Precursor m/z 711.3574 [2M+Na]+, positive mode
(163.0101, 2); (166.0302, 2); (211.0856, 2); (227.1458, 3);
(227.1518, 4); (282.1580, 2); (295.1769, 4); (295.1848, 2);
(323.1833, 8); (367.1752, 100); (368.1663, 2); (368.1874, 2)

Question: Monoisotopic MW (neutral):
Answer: 344.1848
Question: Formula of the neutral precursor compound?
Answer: C18H24N4O3
Question: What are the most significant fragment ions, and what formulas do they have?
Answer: 367.1752 C18H24N4NaO3+; 227.1518 C13H20N2Na+
Question: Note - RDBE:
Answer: 9
Question: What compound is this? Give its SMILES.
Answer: C1CN(Cc2ccccc2)CC(C)N(C(=O)Cn2nc(C)oc2=O)C1
Question: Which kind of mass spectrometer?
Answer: Bruker timsTOF Pro 2
Question: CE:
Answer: 60 eV
Question: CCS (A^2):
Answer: 258.2
